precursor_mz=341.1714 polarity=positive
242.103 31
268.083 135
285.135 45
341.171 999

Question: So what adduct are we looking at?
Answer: [M+H]+
Question: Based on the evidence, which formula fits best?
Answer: C17H20N6O2
Question: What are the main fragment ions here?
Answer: 268.083 C13H10N5O2+, 242.103 C12H12N5O+
Question: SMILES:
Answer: CCCCNC(=O)c1cnn(-c2cc(-c3nc(C)no3)ccn2)c1C
Question: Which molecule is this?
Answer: N-BUTYL-5-METHYL-1-[4-(3-METHYL-1,2,4-OXADIAZOL-5-YL)PYRIDIN-2-YL]-1H-PYRAZOLE-4-CARBOXAMIDE
Question: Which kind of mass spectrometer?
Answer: Orbitrap ID-X
Question: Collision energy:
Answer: NCE 20
